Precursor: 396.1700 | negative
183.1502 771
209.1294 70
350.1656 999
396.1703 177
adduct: [M+HCOO]-
formula: C18H26ClN3O2
fragments: 350.1656 C18H25ClN3O2-; 209.1294 C11H17N2O2-; 183.1502 C10H19N2O-
smiles: N(CCNC(=O)NCc1ccccc1Cl)C(=O)CC1CCCCC1
instrument: Bruker timsTOF Pro 2
collision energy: stepped 20/40/60 eV
ccs: 199.8
